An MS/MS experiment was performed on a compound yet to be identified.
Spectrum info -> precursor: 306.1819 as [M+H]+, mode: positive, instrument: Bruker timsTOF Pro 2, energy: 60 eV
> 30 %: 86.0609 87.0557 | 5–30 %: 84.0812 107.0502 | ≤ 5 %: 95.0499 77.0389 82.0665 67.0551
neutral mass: 305.1739
diagnostic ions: 77.0389 = phenyl
formula: C16H23N3O3
groups: amide, urea, benzene ring
smiles: C1CCC(Oc2ccccc2)C1NC(=O)NCCNC(C)=O
